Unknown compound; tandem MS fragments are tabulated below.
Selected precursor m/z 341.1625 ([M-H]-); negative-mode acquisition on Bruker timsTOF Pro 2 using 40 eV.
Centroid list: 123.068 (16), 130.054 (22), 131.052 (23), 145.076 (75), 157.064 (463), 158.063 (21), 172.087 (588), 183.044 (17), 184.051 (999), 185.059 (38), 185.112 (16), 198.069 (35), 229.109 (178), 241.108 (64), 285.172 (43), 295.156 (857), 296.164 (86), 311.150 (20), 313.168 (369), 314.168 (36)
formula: C18H22N4O3
smiles: c1cccc(-c2c(NC(=O)CN3CCCCC(O)C3=O)cnn2C)c1
